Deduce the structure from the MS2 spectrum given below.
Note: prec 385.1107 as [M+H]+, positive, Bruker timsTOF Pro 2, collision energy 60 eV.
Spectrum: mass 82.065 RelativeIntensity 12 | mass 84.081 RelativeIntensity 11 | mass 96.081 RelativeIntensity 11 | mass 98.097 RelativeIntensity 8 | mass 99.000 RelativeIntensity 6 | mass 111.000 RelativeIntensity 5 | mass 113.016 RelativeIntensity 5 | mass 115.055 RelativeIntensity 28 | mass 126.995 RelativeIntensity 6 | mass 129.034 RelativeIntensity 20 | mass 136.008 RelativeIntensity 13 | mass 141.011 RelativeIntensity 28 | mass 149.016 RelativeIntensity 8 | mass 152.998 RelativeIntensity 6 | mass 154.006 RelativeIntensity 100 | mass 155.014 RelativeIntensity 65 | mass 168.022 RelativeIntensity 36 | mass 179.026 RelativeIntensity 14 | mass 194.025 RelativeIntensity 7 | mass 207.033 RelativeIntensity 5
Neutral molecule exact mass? 384.1023. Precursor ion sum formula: C16H22ClN4O3S+. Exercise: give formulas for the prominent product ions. 168.022 C6H6N3OS+, 154.006 C5H4N3OS+, 141.011 C7H6ClO+. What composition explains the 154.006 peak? C5H4N3OS+. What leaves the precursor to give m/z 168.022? C10H16ClNO2. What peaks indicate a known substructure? 84.081 = tetrahydropyridinium (piperidine type). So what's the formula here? C16H21ClN4O3S. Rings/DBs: 8. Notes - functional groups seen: methoxy; secondary amine; sulfonamide; benzene ring; piperidine; pyrazole; aryl chloride. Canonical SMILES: c1cc(Cl)cc(-n2cc(S(=O)(=O)NCC3CCCNC3)cn2)c1OC. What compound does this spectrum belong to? 1-(5-chloro-2-methoxyphenyl)-N-[(piperidin-3-yl)methyl]-1H-pyrazole-4-sulfonamide.
